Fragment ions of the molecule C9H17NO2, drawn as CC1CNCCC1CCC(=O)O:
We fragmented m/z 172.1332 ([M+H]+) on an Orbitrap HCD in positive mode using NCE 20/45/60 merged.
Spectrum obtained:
High (> 30 %): 172.1329 [C9H18NO2+] | Mid (5–30 %): 154.1223 [C9H16NO+], 67.0539 [C5H7+], 95.0852 [C7H11+], 55.0540 [C4H7+] | Low (≤ 5 %): 126.0910 [C7H12NO+], 112.0753 [C6H10NO+], 136.1118 [C9H14N+], 109.1008 [C8H13+], 69.0695 [C5H9+]
